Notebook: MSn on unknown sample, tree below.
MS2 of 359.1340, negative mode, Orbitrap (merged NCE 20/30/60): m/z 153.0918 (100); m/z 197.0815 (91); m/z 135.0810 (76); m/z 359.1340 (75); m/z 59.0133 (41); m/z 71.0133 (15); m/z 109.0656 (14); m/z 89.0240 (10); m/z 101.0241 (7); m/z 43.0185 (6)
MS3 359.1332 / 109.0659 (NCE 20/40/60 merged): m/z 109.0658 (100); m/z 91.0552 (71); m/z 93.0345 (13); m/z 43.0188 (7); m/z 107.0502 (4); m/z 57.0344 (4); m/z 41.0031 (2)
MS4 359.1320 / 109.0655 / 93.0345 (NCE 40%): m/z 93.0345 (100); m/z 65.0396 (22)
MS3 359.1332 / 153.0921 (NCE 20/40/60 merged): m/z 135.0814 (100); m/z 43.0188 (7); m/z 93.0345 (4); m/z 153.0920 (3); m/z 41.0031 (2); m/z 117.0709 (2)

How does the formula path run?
C16H23O9-, minus C9H14O8 gives C7H9O-, minus CH4 gives C6H5O-
C16H23O9-, minus C7H10O7 gives C9H13O2-
PRECURSOR_TYPE: [M-H]-. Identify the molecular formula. C16H24O9. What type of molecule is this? Lipids and lipid-like molecules > Prenol lipids > Terpene glycosides. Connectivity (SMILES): CC1CCC2C(C(=O)O)=COC(OC3OC(CO)C(O)C(O)C3O)C12. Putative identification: 8-Epideoxyloganic acid.
